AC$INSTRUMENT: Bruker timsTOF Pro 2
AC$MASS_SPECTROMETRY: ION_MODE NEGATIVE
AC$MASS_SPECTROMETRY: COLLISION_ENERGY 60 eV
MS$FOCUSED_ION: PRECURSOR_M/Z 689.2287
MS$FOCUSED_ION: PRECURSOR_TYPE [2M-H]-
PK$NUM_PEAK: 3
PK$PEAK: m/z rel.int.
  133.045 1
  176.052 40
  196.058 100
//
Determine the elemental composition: C19H17F2NO3. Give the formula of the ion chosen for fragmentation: C38H33F4N2O6-. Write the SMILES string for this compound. O=C(O)C(CNC(=O)C1CC1c1cccc(F)c1F)c1ccccc1.
